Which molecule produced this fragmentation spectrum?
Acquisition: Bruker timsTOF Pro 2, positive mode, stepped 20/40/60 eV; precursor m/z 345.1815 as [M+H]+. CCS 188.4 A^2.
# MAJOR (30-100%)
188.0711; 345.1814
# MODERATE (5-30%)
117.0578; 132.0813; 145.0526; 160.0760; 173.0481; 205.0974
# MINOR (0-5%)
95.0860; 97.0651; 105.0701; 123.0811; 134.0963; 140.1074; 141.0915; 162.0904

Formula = C19H24N2O4
Smiles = c1(C(=O)NC2CCOC23CCOCC3)ccc2c(c1)C(C)(C)C(=O)N2
